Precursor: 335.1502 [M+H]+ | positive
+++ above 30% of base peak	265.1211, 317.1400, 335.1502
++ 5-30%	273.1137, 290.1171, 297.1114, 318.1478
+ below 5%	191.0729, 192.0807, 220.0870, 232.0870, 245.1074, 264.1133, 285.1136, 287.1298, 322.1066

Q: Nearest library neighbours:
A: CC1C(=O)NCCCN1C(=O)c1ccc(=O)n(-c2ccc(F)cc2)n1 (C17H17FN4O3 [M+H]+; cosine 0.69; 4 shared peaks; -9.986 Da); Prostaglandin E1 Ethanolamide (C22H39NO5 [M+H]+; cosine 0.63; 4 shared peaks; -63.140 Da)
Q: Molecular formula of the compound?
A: C19H18N4O2
Q: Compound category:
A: Benzenoids > Indanes
Q: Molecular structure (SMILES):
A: OCCn1cc(-c2ccc3c(c2)CCC3=NO)c(-c2ccncc2)n1
Q: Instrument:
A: Orbitrap ID-X, MSn scans merged into one pseudo-MS2
Q: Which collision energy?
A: stepped or merged NCE 20/40/45/60
